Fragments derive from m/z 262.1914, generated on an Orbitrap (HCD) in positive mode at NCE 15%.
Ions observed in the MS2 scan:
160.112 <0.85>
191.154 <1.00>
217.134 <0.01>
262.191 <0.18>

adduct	[M+H]+
candidate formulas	C15H23N3O (0.0 ppm), C12H24FN3O2 (-4.3 ppm)
formula	C15H23N3O
smiles	CCNC(=O)N(C)C1CCCN(c2ccccc2)C1
